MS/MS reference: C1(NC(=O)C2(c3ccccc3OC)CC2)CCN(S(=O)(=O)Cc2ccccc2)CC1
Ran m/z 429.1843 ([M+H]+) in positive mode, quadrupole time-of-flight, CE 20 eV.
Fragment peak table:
| mass | rel_int |
| :-: | :-: |
| 91.0551 | 16 |
| 112.0227 | 8 |
| 147.0812 | 77 |
| 175.0759 | 79 |
| 237.1281 | 5 |
| 282.1494 | 2 |
| 365.2236 | 40 |
| 429.1848 | 100 |
CCS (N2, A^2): 200.1
